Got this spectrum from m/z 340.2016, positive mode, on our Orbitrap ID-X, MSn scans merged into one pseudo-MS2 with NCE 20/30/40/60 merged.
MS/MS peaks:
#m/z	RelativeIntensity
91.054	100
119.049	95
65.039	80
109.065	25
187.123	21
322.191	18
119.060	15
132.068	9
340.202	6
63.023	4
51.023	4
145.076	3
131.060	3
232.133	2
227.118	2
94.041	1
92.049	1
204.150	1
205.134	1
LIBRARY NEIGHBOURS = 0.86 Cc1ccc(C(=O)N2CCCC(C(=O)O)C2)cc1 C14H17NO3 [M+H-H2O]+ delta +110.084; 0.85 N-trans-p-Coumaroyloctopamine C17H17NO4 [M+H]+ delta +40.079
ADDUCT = [M+H]+
FORMULA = C20H25N3O2
FRAGMENTS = 119.049 C8H7O+; 91.054 C7H7+; 65.039 C5H5+
CLASS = Benzenoids > Benzene and substituted derivatives > Anilides
GROUPS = amide; aniline nitrogen; benzene ring
SMILES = Cc1ccc(C(=O)NCCCCCC(=O)Nc2ccccc2N)cc1
